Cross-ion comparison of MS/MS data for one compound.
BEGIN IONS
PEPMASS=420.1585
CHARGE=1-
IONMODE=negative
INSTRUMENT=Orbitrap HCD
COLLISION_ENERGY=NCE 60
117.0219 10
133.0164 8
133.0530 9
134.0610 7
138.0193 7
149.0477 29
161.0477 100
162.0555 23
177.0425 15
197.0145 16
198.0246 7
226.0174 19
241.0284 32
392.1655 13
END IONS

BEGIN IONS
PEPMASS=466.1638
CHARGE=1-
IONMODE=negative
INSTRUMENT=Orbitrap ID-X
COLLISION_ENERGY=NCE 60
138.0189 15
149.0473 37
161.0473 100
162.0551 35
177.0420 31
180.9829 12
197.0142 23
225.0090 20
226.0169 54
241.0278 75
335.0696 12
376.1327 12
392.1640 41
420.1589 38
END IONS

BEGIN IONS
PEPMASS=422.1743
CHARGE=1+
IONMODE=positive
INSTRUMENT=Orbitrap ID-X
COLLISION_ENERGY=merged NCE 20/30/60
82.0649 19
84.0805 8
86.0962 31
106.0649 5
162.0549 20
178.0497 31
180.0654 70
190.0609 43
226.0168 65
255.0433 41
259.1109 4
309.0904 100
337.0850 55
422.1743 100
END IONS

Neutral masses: 421.1658 from 420.1585 as [M-H]-, 421.1656 from 466.1638 as [M+HCOO]-, 421.1670 from 422.1743 as [M+H]+.
Which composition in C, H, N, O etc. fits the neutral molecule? C20H27N3O5S. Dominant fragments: from the [M+H]+ precursor, 337.0850 C15H17N2O5S+, 309.0904 C14H17N2O4S+, 255.0433 C10H11N2O4S+, 226.0168 C9H8NO4S+, 86.0962 C5H12N+. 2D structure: CC1Oc2ccc(S(=O)(=O)N3CCC(C(=O)NC4CCCC4)CC3)cc2NC1=O. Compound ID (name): N-cyclopentyl-1-[(2-methyl-3-oxo-3,4-dihydro-2H-1,4-benzoxazin-6-yl)sulfonyl]piperidine-4-carboxamide.
